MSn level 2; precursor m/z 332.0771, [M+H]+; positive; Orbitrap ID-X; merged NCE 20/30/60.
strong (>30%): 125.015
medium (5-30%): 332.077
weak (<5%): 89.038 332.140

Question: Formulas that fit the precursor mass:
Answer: C14H13ClF3N3O (-0.3 ppm), C10H19Cl2N3O5 (-1.1 ppm), C10H14FN7OS2 (+3.9 ppm); 36 CHNOPSFCl formulas within 5 ppm
Question: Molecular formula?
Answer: C14H13ClF3N3O
Question: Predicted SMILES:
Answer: Cc1nn(Cc2ccccc2Cl)c(C)c1NC(=O)C(F)(F)F
Question: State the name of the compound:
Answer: N-[1-(2-chlorobenzyl)-3,5-dimethyl-1H-pyrazol-4-yl]-2,2,2-trifluoroacetamide
